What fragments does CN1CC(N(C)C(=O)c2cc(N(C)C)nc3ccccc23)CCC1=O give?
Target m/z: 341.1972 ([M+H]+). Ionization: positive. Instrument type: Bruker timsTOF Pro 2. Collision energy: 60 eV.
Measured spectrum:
M/Z          rel_int
230.1305     0.20
187.0863     0.32
186.0786     0.43
173.1080     0.13
172.0995     0.22
171.0913     0.39
170.0838     0.18
157.0753     0.14
156.0686     0.21
144.0810     0.74
143.0728     0.19
142.0655     0.14
130.0654     1.00
129.0571     0.20
128.0496     0.43
103.0545     0.14
CCS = 180.8
